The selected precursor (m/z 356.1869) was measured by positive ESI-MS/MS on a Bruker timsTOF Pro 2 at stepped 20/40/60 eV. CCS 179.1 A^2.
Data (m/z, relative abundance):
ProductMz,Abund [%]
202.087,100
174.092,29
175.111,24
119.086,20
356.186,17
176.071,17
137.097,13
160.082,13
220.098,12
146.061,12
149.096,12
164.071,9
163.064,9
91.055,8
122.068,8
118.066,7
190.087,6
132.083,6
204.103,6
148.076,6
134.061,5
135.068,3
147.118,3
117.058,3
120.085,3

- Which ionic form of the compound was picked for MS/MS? [M+H]+
- Elemental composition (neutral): C21H25NO4
- Best-matching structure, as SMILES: C(Oc1ccc2c(c1)NC(=O)CC2)C(O)COc1c(C)ccc(C)c1C
- Substance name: 7-[2-hydroxy-3-(2,3,6-trimethylphenoxy)propoxy]-1,2,3,4-tetrahydroquinolin-2-one
